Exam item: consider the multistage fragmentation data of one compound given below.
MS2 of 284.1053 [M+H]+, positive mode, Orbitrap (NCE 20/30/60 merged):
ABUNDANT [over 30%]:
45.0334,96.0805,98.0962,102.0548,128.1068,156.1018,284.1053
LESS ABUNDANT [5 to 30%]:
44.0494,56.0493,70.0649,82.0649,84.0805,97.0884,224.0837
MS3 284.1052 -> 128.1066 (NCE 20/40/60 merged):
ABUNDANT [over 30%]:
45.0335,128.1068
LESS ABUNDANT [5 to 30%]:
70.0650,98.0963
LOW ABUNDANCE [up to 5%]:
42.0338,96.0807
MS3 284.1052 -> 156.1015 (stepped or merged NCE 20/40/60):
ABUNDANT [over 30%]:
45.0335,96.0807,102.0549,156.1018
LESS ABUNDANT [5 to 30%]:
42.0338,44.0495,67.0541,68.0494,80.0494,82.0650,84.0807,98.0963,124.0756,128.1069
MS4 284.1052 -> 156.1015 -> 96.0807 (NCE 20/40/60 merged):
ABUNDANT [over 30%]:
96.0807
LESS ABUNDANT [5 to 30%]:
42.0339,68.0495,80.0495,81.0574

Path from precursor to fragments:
C14H19ClNO3+ -(C7H5ClO2)-> C7H14NO+
C14H19ClNO3+ -(C6H5ClO)-> C8H14NO2+ -(C2H4O2)-> C6H10N+
FORMULA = C14H18ClNO3
SMILES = COCC(=O)N1CCC(Oc2ccccc2Cl)CC1
